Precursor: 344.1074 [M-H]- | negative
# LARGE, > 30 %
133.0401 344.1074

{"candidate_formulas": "C17H19N3O3S (-0.1 ppm), C15H13F2N7O (-0.8 ppm), C20H15F4N (+1.8 ppm), C12H14F3N7O2 (-4.1 ppm); 38 CHNOPSFCl formulas within 5 ppm", "formula": "C17H19N3O3S", "precursor_ion": "C17H18N3O3S-", "fragments": "133.0401 C7H5N2O-", "smiles": "N(CCn1cc(-c2ccco2)cn1)S(=O)(=O)c1ccc(C)c(C)c1", "instrument": "Orbitrap ID-X", "collision_energy": "20% (normalized)"}
